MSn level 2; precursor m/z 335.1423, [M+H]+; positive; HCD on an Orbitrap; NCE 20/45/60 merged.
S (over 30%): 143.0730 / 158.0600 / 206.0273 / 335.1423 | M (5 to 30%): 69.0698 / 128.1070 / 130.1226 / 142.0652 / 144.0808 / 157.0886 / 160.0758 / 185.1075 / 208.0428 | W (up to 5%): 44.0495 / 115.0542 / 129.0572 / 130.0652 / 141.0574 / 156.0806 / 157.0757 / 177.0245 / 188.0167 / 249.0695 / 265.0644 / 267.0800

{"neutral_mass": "334.1351", "fragments": "206.0273 C10H8NO2S+; 144.0808 C10H10N+; 143.0730 C10H9N+; 142.0652 C10H8N+; 130.1226 C7H16NO+", "formula": "C17H22N2O3S", "groups": "sulfonamide, benzene ring, pyridine, morpholine", "smiles": "CCC1(C)COCCN1S(=O)(=O)c1c(C)ccc2ncccc12", "name": "5-[(3-ethyl-3-methylmorpholin-4-yl)sulfonyl]-6-methylquinoline"}
